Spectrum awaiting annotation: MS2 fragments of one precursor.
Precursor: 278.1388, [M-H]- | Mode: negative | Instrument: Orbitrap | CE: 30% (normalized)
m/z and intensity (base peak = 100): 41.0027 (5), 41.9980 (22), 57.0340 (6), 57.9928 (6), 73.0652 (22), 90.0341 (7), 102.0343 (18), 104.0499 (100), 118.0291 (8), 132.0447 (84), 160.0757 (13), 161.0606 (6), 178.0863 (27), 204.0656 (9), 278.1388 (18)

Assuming [M-H]-, what neutral mass results? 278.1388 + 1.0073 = 279.1461 Da.
6 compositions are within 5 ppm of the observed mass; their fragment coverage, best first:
C15H21NO4 -3.5 ppm, 98%
C16H22FNS +1.4 ppm, 37%
C9H22N5O3P +0.2 ppm, 35%
C8H18FN7O3 +2.0 ppm, 35%
C10H22ClN5O2 -0.5 ppm, 23%
Assigning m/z 132.0447 as C8H6NO- works for C15H21NO4; the same peak has no subformula in C16H22FNS.
With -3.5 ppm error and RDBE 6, C15H21NO4 fits the fragments better than the alternatives.
Diagnostic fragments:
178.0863 C10H12NO2-, loss of C5H8O2 (Boc group as isobutene + CO2)
132.0447 C8H6NO-, loss of C7H14O3
104.0499 C7H6N-, loss of C8H14O4
73.0652 C4H9O-, loss of C11H11NO3
41.9980 CNO-, loss of C14H20O3; cyanate
Substructure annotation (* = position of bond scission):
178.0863 *N(CCC(=O)O)Cc1ccccc1
132.0447 *C(=O)N(*)Cc1ccccc1
104.0499 *N(*)Cc1ccccc1
73.0652 *OC(C)(C)C
Final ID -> c1ccc(CN(CCC(=O)O)C(=O)OC(C)(C)C)cc1 | C15H21NO4
